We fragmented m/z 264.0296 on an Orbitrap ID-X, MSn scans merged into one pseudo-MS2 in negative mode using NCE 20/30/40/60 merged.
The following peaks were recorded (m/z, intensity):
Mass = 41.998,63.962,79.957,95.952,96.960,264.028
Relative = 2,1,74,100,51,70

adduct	[M-H]-
formula	C7H11N3O6S
smiles	NC(=O)C1CCC2CN1C(=O)N2OS(=O)(=O)O
name	Avibactam
